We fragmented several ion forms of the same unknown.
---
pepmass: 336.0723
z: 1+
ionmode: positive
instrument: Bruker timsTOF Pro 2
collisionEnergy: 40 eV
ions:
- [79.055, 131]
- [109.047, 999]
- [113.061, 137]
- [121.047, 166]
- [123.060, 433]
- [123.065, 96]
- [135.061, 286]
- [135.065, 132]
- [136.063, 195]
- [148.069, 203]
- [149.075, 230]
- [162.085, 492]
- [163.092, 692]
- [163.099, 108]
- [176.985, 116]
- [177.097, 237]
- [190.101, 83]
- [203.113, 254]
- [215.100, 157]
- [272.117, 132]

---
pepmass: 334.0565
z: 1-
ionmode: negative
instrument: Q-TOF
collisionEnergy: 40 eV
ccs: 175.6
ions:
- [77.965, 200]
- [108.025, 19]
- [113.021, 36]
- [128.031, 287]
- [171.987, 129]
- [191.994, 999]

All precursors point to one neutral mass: 335.0650 from 336.0723 as [M+H]+; 335.0638 from 334.0565 as [M-H]-.
- Formula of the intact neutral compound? C13H15F2NO5S
- Note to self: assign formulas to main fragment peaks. from the [M+H]+ precursor, 113.061 C6H9O2+, 79.055 C6H7+
- Translate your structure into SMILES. O=C(O)CC1(NS(=O)(=O)c2cc(F)ccc2F)CCOCC1
